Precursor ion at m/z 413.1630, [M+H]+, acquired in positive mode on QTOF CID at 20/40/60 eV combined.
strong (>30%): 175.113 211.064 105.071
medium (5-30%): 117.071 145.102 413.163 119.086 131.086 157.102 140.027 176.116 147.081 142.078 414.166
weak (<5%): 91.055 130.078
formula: C23H25ClN2O3
smiles: Cc1ccc(C2(C(=O)NC3CCN(c4cccc(Cl)c4)C3=O)CCOCC2)cc1
